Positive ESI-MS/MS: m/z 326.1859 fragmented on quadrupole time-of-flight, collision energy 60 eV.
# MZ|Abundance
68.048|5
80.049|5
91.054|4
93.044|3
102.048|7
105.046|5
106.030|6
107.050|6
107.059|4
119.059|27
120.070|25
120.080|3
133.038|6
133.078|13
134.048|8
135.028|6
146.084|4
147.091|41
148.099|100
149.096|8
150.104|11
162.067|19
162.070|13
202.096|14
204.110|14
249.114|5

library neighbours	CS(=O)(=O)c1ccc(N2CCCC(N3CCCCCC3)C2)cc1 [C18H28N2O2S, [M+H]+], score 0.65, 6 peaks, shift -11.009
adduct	[M+H]+
neutral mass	325.1790
candidate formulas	C16H27ClF3N (+0.6 ppm), C11H27N5O4S (+0.8 ppm), C19H23N3O2 (-1.2 ppm), C12H23N9S (-3.3 ppm), C7H20F5N9 (+7.5 ppm); 27 CHNOPSFCl formulas within 10 ppm
formula	C19H23N3O2
smiles	Cc1cc(CN(C)C(=O)NCC2C3CCc4ccccc4C32)no1
